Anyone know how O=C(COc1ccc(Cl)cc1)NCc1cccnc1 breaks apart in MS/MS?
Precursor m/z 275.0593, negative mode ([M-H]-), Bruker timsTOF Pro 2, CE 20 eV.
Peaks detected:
LARGE, 30-100%: 126.9961 [C6H4ClO-] 217.0543
MEDIUM, 5-30%: 148.0402 [C8H6NO2-]
SMALL, 0-5%: 78.0379 120.0444 [C7H6NO-] 126.0105 219.0589
